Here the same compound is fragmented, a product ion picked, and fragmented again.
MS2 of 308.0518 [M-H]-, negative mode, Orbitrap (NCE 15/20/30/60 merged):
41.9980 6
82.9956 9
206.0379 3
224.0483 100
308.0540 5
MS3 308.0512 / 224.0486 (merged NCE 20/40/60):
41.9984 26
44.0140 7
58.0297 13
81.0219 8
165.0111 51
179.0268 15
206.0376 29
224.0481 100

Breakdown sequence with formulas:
C15H15ClNO2S-, minus C4H4S gives C11H11ClNO2-
1. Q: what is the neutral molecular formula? C15H16ClNO2S
2. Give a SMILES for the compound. O=C(CCc1cccc(Cl)c1)NCC(O)c1cccs1
